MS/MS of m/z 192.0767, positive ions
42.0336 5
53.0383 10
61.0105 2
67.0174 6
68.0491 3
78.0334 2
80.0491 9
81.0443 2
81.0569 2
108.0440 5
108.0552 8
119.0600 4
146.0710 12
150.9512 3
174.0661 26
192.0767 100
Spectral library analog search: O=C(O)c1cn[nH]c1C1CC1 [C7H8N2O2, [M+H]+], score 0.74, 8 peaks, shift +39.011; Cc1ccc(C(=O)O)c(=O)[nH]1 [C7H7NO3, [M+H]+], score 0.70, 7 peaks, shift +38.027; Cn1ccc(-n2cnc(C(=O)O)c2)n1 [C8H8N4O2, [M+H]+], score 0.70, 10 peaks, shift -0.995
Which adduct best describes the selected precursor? [M+H]+
Anyone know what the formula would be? C9H9N3O2
Identify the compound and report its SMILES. c1(C(=O)O)c(C)nc2ccnn2c1C
Instrument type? Orbitrap ID-X
Energy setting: stepped or merged NCE 20/45/60
